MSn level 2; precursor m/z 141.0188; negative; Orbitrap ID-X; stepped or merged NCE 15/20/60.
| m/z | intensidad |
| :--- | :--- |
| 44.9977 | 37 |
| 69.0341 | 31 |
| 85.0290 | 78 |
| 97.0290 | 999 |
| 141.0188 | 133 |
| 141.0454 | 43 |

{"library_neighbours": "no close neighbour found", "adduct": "[M-H]-", "formula": "C6H6O4", "neutral_losses": "CO2 (carbon dioxide) to 97.0290", "class": "Fatty acids and conjugates", "np_class": "Fatty acids; Fatty Acids and Conjugates", "smiles": "O=C(O)C=CC=CC(=O)O", "name": "trans,trans-Muconic acid"}
